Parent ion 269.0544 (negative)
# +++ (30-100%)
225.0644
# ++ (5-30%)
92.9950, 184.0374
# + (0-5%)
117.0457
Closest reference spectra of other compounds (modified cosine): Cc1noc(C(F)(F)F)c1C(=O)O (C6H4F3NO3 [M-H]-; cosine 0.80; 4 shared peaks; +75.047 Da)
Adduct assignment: [M-H]-
Calculate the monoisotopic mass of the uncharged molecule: 270.0616
Q: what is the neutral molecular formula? C12H9F3N2O2
What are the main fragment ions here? 225.0644 C11H8F3N2-
Which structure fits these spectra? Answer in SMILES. Cc1nn(-c2ccccc2)c(C(F)(F)F)c1C(=O)O
Which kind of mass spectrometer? Bruker timsTOF Pro 2
Which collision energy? 20/40/60 eV combined
CCS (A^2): 169.1
